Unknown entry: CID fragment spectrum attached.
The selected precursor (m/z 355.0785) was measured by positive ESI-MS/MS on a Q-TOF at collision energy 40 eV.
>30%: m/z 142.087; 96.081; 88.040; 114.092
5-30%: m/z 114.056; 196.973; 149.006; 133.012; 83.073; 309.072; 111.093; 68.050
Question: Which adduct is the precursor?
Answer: [M+H]+
Question: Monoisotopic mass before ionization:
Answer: 354.0708
Question: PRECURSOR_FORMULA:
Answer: C15H19N2O4S2+
Question: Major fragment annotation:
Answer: 142.087 C7H12NO2+; 96.081 C6H10N+; 88.040 C3H6NO2+
Question: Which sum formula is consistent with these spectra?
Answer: C15H18N2O4S2
Question: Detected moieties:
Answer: carboxylic acid; tertiary amine; sulfonamide; benzene ring; piperidine; thiophene
Question: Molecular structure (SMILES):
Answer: O=C(O)CN1CCC(NS(=O)(=O)c2csc3ccccc23)CC1
